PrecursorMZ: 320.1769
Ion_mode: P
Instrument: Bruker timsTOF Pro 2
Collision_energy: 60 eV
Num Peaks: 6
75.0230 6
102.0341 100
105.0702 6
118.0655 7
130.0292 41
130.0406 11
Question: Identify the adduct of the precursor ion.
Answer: [M+H]+
Question: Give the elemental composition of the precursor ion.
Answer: C20H22N3O+
Question: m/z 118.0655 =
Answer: C8H8N+
Question: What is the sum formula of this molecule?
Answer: C20H21N3O
Question: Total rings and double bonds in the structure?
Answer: 12
Question: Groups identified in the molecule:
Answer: amide, tertiary amine, nitrile, benzene ring, pyrrolidine
Question: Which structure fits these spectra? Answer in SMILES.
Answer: N#Cc1ccc(C(=O)NCc2ccccc2CN2CCCC2)cc1
